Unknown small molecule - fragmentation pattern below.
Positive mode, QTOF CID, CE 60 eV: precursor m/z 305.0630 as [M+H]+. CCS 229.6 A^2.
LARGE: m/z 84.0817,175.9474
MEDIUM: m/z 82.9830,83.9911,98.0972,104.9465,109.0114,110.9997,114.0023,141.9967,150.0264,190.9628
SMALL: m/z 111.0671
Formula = C11H16N2O4S2
Smiles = CCC1(CNS(=O)(=O)c2csnc2C(=O)OC)CC1
